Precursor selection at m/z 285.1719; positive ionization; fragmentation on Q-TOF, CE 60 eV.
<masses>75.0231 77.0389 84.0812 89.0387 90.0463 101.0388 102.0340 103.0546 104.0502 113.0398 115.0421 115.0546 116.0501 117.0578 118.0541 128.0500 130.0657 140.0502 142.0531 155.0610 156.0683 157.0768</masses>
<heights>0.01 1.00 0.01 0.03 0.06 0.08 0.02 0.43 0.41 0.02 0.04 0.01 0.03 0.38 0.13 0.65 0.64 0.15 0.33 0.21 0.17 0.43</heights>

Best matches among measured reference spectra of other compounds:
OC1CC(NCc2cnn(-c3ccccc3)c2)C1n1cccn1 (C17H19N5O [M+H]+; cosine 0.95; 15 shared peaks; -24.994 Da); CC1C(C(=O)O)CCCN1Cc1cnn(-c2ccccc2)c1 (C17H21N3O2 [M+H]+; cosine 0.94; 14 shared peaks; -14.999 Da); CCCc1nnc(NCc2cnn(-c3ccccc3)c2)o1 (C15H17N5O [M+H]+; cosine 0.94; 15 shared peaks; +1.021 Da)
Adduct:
[M+H]+
Anyone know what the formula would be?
C16H20N4O
Interpreted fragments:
157.0768 C10H9N2+, 128.0500 C9H6N+, 77.0389 C6H5+
Any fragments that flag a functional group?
77.0389 = phenyl
Give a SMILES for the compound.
C(N)(=O)C1CCCCN1Cc1cnn(-c2ccccc2)c1
